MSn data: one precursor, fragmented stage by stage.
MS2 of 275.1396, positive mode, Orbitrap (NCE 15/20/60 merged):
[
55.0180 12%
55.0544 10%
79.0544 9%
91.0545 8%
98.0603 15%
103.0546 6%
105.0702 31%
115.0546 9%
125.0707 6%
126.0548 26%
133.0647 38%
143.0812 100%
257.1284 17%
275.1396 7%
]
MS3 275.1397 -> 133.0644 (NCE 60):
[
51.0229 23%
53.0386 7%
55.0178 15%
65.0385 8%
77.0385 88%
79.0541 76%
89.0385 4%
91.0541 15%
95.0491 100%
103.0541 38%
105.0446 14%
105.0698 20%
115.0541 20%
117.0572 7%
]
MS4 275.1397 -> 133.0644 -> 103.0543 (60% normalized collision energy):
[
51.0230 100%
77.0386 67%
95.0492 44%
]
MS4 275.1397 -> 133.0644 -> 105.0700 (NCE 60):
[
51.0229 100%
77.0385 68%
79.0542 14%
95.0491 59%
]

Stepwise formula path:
C15H19N2O3+ -(C6H10N2O2)-> C9H9O+ -(CH2O)-> C8H7+
C15H19N2O3+ -(C6H10N2O2)-> C9H9O+ -(CO)-> C8H9+
Which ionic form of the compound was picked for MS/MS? [M+H]+. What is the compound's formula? C15H18N2O3. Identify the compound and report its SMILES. O=C1CC(C(=O)NC2c3ccccc3CC2O)CCN1.
